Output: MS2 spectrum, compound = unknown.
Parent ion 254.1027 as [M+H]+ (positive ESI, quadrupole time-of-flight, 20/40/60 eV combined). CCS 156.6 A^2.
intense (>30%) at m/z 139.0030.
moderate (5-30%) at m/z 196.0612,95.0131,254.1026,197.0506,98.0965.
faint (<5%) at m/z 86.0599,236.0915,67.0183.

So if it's [M+H]+, the molecule itself is 254.1027 - 1.0073 = 253.0954 Da.
Formula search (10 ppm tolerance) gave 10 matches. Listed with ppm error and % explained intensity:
C12H15NO5 +1.6 ppm, 94%
C10H17F2NO2S +2.4 ppm, 81%
C13H16FNOS +7.0 ppm, 81%
On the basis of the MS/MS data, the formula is C12H15NO5 (+1.6 ppm; 6 rings and double bonds).
Which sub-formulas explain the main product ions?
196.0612 C9H10NO4+, loss of C3H6O
139.0030 C6H3O4+, loss of C6H13NO
98.0965 C6H12N+, loss of C6H4O5
95.0131 C5H3O2+, loss of C7H13NO3
Substructures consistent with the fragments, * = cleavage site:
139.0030 *C(=O)c1ccc(C(=O)O)o1
The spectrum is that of 5-(2,5-dimethylmorpholine-4-carbonyl)furan-2-carboxylic acid, C12H15NO5, SMILES CC1CN(C(=O)c2ccc(C(=O)O)o2)C(C)CO1.
